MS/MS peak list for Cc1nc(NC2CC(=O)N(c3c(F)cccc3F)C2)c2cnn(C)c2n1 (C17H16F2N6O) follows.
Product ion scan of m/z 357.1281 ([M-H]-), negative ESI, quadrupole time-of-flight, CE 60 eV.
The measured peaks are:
dominant: 106.029 121.052 128.032 146.048 150.036 162.079 171.055
intermediate: 65.016 79.030 93.015 106.041 113.020 118.039 136.019 147.055 147.067 175.098 186.079 202.110
